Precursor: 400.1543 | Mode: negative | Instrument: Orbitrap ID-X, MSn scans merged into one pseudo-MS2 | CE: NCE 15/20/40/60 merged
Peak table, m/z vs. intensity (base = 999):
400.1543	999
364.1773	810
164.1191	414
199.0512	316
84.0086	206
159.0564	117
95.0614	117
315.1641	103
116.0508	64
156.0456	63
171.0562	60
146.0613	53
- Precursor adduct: [M+Cl]-
- Which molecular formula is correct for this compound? C20H23N5O2
- Inferred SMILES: Cc1cc(C2CCCN(C(=O)Cn3cc(C(N)=O)c4ccccc43)C2)n[nH]1
